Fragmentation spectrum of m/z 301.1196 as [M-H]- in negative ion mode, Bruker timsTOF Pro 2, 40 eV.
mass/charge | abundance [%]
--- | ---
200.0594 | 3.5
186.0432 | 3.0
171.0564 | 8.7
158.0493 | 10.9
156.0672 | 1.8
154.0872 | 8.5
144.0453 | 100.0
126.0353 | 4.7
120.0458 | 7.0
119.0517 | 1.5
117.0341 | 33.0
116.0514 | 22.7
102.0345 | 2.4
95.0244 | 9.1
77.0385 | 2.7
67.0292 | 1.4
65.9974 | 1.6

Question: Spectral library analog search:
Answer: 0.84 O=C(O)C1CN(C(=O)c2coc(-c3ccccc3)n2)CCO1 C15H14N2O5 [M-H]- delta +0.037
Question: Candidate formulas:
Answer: C8H20ClFN6O3 (-0.2 ppm), C16H18N2O4 (+0.7 ppm), C9H15FN8O3 (+5.8 ppm), C12H14N8O2 (+9.6 ppm); 41 CHNOPSFCl formulas within 10 ppm
Question: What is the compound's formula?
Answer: C16H18N2O4
Question: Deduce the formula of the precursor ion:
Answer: C16H17N2O4-
Question: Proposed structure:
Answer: CC(C)(C)C(NC(=O)c1coc(-c2ccccc2)n1)C(=O)O
